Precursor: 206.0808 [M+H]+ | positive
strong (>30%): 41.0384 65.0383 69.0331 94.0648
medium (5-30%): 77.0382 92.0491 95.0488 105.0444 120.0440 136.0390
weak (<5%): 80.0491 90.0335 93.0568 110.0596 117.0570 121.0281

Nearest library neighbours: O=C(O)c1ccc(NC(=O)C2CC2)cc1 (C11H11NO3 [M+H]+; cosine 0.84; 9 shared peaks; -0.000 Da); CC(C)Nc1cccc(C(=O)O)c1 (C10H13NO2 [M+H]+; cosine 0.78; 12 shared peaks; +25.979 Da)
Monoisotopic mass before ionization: 205.0739
Chemical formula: C11H11NO3
Formula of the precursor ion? C11H12NO3+
Enter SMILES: O=C(O)c1cccc(NC(=O)C2CC2)c1
Instrument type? Orbitrap ID-X
CE: 60% (normalized)
